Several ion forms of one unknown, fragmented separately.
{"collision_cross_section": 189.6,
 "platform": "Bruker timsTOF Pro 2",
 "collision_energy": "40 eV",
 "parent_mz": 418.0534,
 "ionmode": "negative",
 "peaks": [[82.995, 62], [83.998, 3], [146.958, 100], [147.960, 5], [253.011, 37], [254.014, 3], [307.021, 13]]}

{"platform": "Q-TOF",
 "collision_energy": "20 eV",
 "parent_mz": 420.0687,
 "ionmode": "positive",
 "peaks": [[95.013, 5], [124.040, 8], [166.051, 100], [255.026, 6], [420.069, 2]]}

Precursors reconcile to 419.0607 from 418.0534 as [M-H]-; 419.0614 from 420.0687 as [M+H]+.
MolecularFormula: C18H17N3O5S2. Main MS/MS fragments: from the [M+H]+ precursor, 166.051 C8H8NO3+; 124.040 C6H6NO2+; 95.013 C5H3O2+. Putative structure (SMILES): O=C(CCNC(=O)c1ccoc1)Nc1ccccc1NS(=O)(=O)c1cccs1. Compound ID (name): 3-[(furan-3-yl)formamido]-N-[2-(thiophene-2-sulfonamido)phenyl]propanamide.
